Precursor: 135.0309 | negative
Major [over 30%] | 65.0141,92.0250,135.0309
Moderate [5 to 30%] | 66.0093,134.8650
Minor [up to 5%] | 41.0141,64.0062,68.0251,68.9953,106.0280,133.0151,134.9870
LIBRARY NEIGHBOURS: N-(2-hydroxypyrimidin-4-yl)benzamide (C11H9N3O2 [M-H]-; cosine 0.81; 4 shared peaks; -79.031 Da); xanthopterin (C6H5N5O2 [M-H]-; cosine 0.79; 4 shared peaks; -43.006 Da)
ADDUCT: [M-H]-
FORMULA: C5H4N4O
CLASS: Purines and purine derivatives
SMILES: c1nc(=O)c2[nH]cnc2[nH]1
NAME: Hypoxanthine
REPORTED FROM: Escherichia coli, Homo sapiens, Beta vulgaris
INSTRUMENT: Orbitrap ID-X
COLLISION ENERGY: stepped or merged NCE 20/45/60
